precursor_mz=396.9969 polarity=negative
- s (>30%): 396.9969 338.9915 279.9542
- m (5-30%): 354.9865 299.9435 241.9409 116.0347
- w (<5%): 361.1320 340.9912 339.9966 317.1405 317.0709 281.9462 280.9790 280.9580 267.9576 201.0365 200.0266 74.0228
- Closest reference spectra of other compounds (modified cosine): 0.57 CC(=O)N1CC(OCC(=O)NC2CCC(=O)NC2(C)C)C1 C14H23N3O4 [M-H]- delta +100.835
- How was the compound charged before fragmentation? [M-H]-
- What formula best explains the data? C14H15BrN4O3S
- Fragmentation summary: 354.9865 C12H12BrN4O2S-; 338.9915 C12H12BrN4OS-; 299.9435 C9H7BrN3O2S-; 279.9542 C10H7BrN3S-; 241.9409 C7H5BrN3S-
- Anyone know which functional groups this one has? amide; thiophene; pyrazole; aryl bromide
- Resolved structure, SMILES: CC(=O)N1CC(OCC(=O)Nc2cc(-c3ccc(Br)s3)n[nH]2)C1
- Instrument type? Bruker timsTOF Pro 2
- Collision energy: 20 eV
- CCS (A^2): 200.2
